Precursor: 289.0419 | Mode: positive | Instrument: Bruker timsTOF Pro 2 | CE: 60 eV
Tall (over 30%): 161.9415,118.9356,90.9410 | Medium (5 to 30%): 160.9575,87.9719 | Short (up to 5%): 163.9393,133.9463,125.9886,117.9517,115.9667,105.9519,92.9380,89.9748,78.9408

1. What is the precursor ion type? [M+H]+
2. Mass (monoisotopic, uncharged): 288.0335
3. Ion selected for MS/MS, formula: C11H14ClN2O3S+
4. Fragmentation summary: 161.9415 C4HClNO2S+; 160.9575 C4H2ClN2OS+; 118.9356 C3ClOS+; 105.9519 C2HClNS+
5. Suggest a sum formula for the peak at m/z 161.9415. C4HClNO2S+
6. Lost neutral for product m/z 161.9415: C7H13NO
7. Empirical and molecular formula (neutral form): C11H13ClN2O3S
8. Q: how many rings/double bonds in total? 6
9. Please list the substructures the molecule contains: amide; morpholine; aryl chloride
10. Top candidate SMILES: N1(C(=O)c2snc(O)c2Cl)CCOCC12CCC2
11. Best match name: 4-chloro-5-{8-oxa-5-azaspiro[3.5]nonane-5-carbonyl}-1,2-thiazol-3-ol
